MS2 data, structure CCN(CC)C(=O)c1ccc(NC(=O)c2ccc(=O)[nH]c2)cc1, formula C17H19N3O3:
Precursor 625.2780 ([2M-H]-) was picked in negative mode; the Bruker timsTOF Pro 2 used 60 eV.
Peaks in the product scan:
94.029   0.24
191.118   0.14
269.129   0.09
312.135   1.00
